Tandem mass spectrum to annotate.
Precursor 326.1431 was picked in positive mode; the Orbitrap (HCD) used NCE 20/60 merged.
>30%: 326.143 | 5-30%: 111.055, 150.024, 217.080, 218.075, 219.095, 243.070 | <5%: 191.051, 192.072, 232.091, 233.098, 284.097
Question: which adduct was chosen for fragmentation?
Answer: [M+H]+
Question: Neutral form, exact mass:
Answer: 325.1361
Question: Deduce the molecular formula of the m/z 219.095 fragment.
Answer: C12H15N2S+
Question: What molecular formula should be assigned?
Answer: C17H19N5S
Question: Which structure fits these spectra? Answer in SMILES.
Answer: Cc1nc(NCc2cnccn2)c2c3c(sc2n1)CC(C)CC3
